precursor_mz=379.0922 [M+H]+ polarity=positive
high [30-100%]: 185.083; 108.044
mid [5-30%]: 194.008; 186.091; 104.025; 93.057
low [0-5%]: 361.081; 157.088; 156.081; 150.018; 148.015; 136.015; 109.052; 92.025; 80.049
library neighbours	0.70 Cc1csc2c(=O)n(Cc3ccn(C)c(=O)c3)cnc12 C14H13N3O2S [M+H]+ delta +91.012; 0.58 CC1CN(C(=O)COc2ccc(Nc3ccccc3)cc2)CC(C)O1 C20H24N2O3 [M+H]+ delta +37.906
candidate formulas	C20H14N2O6 (-0.7 ppm), C12H16ClFN6O5 (-1.5 ppm), C15H15ClN6O4 (+1.6 ppm), C13H25ClFO5PS (+4.3 ppm), C13H12ClFN10O (-5.0 ppm); 83 CHNOPSFCl formulas within 5 ppm
formula	C20H14N2O6
fragments	186.091 C12H12NO+, 185.083 C12H11NO+, 108.044 C6H6NO+
groups	carboxylic acid, amide, nitro, benzene ring
smiles	O=C(Nc1ccc(Oc2ccccc2)cc1)c1cccc([N+](=O)[O-])c1C(=O)O
instrument	Orbitrap ID-X
collision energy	NCE 15/20/60 merged
